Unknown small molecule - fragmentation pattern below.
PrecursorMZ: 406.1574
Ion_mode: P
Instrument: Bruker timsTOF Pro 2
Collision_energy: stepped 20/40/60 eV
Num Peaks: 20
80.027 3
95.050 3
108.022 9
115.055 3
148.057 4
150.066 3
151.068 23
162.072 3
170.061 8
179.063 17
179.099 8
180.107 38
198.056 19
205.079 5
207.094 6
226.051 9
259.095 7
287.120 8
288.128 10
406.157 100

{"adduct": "[M+H]+", "neutral_mass": "405.1489", "precursor_ion": "C23H21FN3O3+", "fragments": "180.107 C10H13FN2+; 179.063 C9H8FN2O+; 151.068 C8H8FN2+", "formula": "C23H20FN3O3", "rdbe": "15", "groups": "amide, aniline nitrogen, nitrile, benzene ring, furan, aryl fluoride", "smiles": "CN1CCCN(C(=O)c2ccc(COc3ccccc3C#N)o2)c2cc(F)ccc21"}
